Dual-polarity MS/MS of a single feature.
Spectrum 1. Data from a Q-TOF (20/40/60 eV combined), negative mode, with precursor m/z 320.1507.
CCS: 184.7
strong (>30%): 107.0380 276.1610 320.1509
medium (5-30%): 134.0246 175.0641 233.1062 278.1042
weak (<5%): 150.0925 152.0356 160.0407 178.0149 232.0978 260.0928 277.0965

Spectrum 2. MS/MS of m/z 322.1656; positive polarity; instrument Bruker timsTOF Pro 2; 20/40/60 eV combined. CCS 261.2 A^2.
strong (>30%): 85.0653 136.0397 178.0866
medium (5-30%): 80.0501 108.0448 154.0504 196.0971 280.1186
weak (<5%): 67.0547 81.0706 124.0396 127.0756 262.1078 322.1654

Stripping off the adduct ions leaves 321.1580 from 320.1507 as [M-H]-, 321.1583 from 322.1656 as [M+H]+.
1. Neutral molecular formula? C17H23NO5
2. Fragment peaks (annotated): from the [M+H]+ precursor, 178.0866 C10H12NO2+, 154.0504 C7H8NO3+, 136.0397 C7H6NO2+, 108.0448 C6H6NO+, 85.0653 C5H9O+
3. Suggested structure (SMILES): CC(C)Oc1ccc(C(=O)O)cc1NC(=O)CC1CCCCO1
